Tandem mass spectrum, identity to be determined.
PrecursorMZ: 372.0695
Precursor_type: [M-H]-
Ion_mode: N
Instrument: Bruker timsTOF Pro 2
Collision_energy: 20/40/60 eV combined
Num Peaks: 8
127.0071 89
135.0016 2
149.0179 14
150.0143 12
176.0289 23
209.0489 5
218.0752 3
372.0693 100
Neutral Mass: 373.0764
Precursor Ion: C17H15ClN5OS-
Fragments: 209.0489 C10H10ClN2O-; 176.0289 C8H6N3S-; 149.0179 C7H5N2S-; 127.0071 C5H4ClN2-
Formula: C17H16ClN5OS
Rdbe: 12
Groups: amide; aniline nitrogen; pyridine; piperidine; thiophene; pyrimidine; aryl chloride
Smiles: O=C(Nc1ccc(Cl)cn1)C1CCCN(c2ncnc3sccc23)C1
